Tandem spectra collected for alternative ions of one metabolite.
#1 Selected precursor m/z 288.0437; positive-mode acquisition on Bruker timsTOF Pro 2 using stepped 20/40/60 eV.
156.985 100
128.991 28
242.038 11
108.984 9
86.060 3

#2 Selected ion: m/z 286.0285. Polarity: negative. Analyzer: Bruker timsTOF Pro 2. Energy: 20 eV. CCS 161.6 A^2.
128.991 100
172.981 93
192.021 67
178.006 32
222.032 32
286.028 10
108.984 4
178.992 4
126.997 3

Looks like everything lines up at 287.0364 from 288.0437 as [M+H]+; 287.0358 from 286.0285 as [M-H]- neutral.
Question: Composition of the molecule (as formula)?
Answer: C12H11ClFNO4
Question: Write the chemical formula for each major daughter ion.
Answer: from the [M-H]- precursor, 222.032 C11H9ClNO2-, 192.021 C10H7ClNO-, 178.006 C9H5ClNO-, 128.991 C6H3ClF-, 108.984 C6H2Cl-
Question: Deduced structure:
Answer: O=C(O)C1COCCN1C(=O)c1ccc(Cl)cc1F
Question: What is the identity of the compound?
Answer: 4-(4-chloro-2-fluorobenzoyl)morpholine-3-carboxylic acid
